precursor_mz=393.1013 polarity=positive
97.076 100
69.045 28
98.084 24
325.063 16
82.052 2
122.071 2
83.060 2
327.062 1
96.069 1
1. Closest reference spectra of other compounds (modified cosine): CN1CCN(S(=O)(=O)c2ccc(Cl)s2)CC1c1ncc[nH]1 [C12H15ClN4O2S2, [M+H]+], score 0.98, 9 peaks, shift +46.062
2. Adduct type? [M+H]+
3. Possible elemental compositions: C15H16F4N4O2S (+2.6 ppm), C15H28Cl2FO2PS (+8.0 ppm), C16H28Cl2F2S2 (-9.5 ppm); 187 CHNOPSFCl formulas within 10 ppm
4. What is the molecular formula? C15H16F4N4O2S
5. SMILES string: CN1CCN(S(=O)(=O)c2cc(C(F)(F)F)ccc2F)CC1c1ncc[nH]1
6. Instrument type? Bruker timsTOF Pro 2
7. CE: 40 eV
8. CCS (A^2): 181.5
